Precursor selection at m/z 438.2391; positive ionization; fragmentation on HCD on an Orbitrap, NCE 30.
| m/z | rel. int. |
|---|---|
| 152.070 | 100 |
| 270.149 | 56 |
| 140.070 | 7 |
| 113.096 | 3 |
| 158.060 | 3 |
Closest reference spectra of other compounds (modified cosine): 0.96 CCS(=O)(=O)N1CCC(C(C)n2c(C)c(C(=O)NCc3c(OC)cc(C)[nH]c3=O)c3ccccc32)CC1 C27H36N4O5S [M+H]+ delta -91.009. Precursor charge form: [M+H]+. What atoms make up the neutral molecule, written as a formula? C25H31N3O4. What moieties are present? amide; methoxy; benzene ring; pyridine; indole. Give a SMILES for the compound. COc1cc(C)[nH]c(=O)c1CNC(=O)c1c(C)n(C(C)C2CCOCC2)c2ccccc12.
